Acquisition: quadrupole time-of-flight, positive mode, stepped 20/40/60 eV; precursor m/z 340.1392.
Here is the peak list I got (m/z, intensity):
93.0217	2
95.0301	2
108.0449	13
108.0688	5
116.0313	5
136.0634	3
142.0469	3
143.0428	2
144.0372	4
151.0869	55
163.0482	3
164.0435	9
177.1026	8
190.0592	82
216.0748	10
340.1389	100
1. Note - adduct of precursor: [M+H]+
2. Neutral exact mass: 339.1307
3. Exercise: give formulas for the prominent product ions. 216.0748 C9H9F3N3+, 190.0592 C7H7F3N3+, 177.1026 C10H13N2O+, 164.0435 C5H5F3N3+, 151.0869 C8H11N2O+, 144.0372 C5H4F2N3+, 108.0449 C6H6NO+
4. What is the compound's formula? C15H16F3N5O
5. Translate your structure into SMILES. COc1ccnc(N2CCN(c3ccc(C(F)(F)F)nn3)CC2)c1
